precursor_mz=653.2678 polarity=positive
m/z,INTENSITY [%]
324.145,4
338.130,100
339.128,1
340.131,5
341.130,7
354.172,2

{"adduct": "[2M+Na]+", "neutral_mass": "315.1405", "formula": "C17H21N3OS", "instrument": "Bruker timsTOF Pro 2", "collision_energy": "40 eV", "ccs": "244.4"}
